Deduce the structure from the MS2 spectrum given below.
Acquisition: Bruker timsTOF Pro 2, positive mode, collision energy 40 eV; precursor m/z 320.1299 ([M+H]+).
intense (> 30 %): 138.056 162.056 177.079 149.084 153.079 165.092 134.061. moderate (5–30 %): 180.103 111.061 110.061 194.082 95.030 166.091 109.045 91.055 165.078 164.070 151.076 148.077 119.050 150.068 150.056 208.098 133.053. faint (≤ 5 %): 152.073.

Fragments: 153.079 C8H11NO2+, 111.061 C7H8F+, 95.030 C6H4F+
Diagnostic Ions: 109.045 = fluorobenzyl
Formula: C17H18FNO4
Groups: amide; methoxy; benzene ring; aryl fluoride
Smiles: COc1ccc(NC(=O)C(C)Oc2ccc(F)cc2)cc1OC
